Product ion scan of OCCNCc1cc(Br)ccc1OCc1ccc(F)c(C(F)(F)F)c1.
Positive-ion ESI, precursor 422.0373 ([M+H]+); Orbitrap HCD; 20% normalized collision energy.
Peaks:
BEGIN PEAKS
177.0324	100.0
360.9850	20.7
422.0379	6.3
282.0669	4.8
74.0600	2.3
END PEAKS
